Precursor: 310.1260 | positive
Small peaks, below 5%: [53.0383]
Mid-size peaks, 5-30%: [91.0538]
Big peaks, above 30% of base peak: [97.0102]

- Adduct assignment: [M+H]+
- Uncharged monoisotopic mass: 309.1187
- Predicted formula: C19H19NOS
- Output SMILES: c1ccc(COc2cccc(CNCc3cccs3)c2)cc1
- Which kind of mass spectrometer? Orbitrap ID-X
- Energy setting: NCE 60%
